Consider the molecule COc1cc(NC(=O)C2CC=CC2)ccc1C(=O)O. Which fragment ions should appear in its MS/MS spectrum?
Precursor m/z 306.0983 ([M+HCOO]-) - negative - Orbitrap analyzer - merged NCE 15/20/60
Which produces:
large (30-100%): 260.092 [C14H14NO4-]. medium (5-30%): 107.037 [C6H5NO-], 122.061 [C7H8NO-], 134.024 [C7H4NO2-], 178.014 [C8H4NO4-]. small (0-5%): 44.998 [CHO2-], 151.027 [C7H5NO3-], 216.102 [C13H14NO2-].
